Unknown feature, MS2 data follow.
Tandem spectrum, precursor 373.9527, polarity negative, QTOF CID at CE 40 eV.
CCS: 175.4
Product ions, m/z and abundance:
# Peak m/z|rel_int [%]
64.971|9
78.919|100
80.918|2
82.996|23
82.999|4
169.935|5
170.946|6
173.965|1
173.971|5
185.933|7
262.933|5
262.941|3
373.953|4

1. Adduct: [M-H]-
2. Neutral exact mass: 374.9598
3. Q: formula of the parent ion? C13H13BrNO3S2-
4. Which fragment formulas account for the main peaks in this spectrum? 170.946 C6H4BrO-, 82.996 C4H3S-, 78.919 Br-, 64.971 HO2S-
5. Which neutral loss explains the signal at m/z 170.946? C7H9NO2S2
6. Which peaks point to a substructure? 78.919 = bromide
7. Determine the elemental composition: C13H14BrNO3S2
8. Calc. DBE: 7
9. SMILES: CCOc1cc(S(=O)(=O)NCc2cccs2)ccc1Br
